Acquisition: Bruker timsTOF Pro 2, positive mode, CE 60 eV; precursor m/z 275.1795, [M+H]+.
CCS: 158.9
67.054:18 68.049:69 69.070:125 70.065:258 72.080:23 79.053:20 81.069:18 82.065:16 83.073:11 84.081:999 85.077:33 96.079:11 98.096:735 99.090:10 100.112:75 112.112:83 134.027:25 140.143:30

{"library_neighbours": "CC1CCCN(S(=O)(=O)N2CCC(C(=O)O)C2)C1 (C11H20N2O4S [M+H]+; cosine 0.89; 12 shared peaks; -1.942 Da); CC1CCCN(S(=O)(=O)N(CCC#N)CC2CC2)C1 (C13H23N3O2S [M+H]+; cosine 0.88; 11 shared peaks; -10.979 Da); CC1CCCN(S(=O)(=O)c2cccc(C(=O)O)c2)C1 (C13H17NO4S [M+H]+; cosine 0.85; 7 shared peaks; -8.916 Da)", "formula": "C13H26N2O2S", "fragments": "98.096 C6H12N+, 84.081 C5H10N+, 70.065 C4H8N+", "smiles": "CCCN(CC1CC1)S(=O)(=O)N1CCCC(C)C1"}
